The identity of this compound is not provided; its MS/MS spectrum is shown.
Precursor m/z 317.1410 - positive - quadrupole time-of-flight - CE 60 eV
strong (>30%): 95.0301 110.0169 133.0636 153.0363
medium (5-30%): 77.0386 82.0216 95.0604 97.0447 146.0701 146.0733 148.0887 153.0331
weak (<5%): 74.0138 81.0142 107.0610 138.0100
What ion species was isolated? [M+H]+. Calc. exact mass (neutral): 316.1336. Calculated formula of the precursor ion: C16H18FN4O2+. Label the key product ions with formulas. 153.0363 C8H6FO2+; 146.0701 C8H8N3+; 97.0447 C6H6F+; 95.0301 C6H4F+; 82.0216 C5H3F+; 81.0142 C5H2F+; 77.0386 C6H5+. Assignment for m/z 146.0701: C8H8N3+. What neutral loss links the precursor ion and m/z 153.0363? C8H12N4. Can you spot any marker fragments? 77.0386 = phenyl. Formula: C16H17FN4O2. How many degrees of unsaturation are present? 10. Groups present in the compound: amide; methoxy; benzene ring; pyrrolidine; aryl fluoride. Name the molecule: 6-[1-(2-fluoro-4-methoxybenzoyl)pyrrolidin-2-yl]pyridazin-3-amine. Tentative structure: COc1ccc(C(=O)N2CCCC2c2ccc(N)nn2)c(F)c1.
